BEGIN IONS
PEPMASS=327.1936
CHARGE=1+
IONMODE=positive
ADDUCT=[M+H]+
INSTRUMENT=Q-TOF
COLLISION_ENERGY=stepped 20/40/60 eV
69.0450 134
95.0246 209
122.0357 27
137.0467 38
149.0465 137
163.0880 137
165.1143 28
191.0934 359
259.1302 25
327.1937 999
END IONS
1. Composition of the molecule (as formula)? C17H22N6O
2. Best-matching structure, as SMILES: O=C(Nc1cncnc1N1CCCC1)c1ccn(C2CCCC2)n1
